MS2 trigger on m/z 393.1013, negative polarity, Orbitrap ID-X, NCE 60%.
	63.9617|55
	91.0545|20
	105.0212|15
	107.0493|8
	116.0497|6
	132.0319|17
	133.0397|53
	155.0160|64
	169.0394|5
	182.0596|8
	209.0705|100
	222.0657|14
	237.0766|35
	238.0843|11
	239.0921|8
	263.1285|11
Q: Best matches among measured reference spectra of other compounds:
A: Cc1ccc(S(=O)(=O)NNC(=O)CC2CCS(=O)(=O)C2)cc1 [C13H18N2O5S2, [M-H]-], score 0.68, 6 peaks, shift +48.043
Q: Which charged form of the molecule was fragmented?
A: [M-H]-
Q: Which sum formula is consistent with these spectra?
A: C20H18N4O3S
Q: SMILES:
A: Cc1ccc(S(=O)(=O)c2c(Nc3ccccc3)[nH]n3c(=O)cc(C)nc23)cc1
